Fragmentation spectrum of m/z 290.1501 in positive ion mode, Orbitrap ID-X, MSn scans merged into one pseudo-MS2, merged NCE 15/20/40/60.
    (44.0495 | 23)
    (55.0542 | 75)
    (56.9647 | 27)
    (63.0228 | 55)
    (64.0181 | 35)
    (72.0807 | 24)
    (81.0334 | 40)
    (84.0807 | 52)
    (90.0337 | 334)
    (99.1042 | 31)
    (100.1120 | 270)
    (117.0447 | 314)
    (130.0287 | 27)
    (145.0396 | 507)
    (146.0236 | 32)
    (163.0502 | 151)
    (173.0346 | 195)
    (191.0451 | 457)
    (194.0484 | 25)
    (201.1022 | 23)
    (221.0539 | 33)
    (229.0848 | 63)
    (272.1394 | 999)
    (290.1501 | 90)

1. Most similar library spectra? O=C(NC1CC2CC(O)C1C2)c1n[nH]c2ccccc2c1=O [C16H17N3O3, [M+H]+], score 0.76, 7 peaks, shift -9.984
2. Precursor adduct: [M+H]+
3. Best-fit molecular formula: C15H19N3O3
4. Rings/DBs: 8
5. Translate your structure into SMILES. CCN(CC(C)(C)O)C(=O)c1n[nH]c(=O)c2ccccc12
